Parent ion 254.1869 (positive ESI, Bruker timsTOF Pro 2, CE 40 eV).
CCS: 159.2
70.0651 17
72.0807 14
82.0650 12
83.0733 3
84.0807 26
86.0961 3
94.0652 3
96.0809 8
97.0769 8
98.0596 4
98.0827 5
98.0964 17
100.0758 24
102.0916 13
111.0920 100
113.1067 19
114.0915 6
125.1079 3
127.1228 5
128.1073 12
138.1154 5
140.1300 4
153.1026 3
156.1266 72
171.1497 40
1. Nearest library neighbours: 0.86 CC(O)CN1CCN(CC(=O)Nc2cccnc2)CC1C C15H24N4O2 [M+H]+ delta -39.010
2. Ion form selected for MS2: [M+H]+
3. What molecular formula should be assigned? C13H23N3O2
4. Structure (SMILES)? Cc1cc(CN2CCN(CC(C)O)C(C)C2)no1
